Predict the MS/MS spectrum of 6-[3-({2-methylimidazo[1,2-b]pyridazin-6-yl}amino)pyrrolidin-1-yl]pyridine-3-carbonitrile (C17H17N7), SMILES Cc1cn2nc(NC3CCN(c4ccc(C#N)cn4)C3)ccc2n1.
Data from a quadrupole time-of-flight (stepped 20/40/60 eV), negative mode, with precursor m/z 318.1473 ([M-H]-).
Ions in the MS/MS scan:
116.025 [0.038] (C6H2N3-); 118.041 [0.087] (C6H4N3-); 131.049 [0.060] (C7H5N3-); 132.057 [0.206] (C7H6N3-); 142.041 [0.032] (C8H4N3-); 147.068 [0.259] (C7H7N4-); 172.076 [0.023] (C9H8N4-); 187.099 [0.199] (C10H11N4-); 290.116 [0.141] (C15H12N7-); 318.147 [1.000] (C17H16N7-)
